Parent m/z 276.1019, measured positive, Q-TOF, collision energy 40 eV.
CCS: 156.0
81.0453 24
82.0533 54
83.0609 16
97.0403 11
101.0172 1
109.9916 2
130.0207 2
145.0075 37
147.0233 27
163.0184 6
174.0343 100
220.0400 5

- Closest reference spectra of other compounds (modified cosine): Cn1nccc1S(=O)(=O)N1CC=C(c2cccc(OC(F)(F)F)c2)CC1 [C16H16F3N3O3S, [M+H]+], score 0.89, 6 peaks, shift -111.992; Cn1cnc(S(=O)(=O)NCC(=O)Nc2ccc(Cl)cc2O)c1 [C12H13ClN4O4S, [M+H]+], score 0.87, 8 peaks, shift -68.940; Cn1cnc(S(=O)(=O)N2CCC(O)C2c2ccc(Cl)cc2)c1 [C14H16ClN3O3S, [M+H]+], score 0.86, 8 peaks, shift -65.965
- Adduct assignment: [M+H]+
- How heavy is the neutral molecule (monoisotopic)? 275.0940
- From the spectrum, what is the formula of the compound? C10H17N3O4S
- Proposed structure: CCC(C)N(CC(=O)O)S(=O)(=O)c1ccnn1C
- Which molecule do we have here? 2-[N-(butan-2-yl)-1-methyl-1H-pyrazole-5-sulfonamido]acetic acid
